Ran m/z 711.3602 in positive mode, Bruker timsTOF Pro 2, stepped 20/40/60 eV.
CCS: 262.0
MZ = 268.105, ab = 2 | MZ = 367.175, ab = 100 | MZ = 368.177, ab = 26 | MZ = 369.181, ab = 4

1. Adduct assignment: [2M+Na]+
2. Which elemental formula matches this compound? C18H24N4O3
3. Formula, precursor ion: C36H48N8NaO6+
4. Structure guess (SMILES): C(C)(=O)NC(C)(C)c1noc(C(NC(=O)c2ccccc2)C(C)C)n1
